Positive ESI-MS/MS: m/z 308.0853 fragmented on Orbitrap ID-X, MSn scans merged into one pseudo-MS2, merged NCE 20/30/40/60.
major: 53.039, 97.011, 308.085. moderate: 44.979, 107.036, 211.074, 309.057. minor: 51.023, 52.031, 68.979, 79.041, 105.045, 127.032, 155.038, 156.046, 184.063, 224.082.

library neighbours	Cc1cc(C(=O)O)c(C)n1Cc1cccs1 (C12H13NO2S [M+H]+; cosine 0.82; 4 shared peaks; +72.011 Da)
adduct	[M+H]+
formula	C17H13N3OS
smiles	c1cncc(-c2nc3cc(NCc4cccs4)ccc3o2)c1
